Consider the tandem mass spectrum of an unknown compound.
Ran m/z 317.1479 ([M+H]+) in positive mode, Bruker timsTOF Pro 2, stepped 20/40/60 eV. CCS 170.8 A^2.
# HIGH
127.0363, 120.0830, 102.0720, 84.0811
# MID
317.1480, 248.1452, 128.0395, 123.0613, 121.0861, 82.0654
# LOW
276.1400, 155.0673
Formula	C15H19F3N2O2
Groups	alcohol, urea, benzene ring, pyrrolidine, aryl fluoride
Smiles	CCC(NC(=O)N1CC(F)CC1CO)c1ccc(F)cc1F
Name	N-[1-(2,4-difluorophenyl)propyl]-4-fluoro-2-(hydroxymethyl)pyrrolidine-1-carboxamide
